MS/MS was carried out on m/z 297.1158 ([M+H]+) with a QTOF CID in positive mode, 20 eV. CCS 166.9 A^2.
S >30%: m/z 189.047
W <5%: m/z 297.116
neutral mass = 296.1073
fragments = 189.047 C10H6FN2O+
formula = C16H13FN4O
smiles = Cc1ncccc1NC(=O)c1cc(F)ccc1-n1cccn1
